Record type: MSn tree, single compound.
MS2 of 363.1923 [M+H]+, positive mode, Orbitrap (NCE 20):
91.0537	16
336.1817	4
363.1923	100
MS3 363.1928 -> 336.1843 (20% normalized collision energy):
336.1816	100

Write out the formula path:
C20H23N6O+ -(CHN)-> C19H22N5O+
{"formula": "C20H22N6O", "smiles": "O=C1CC(CNc2ncnc3c2ncn3C2CC2)CN1Cc1ccccc1"}
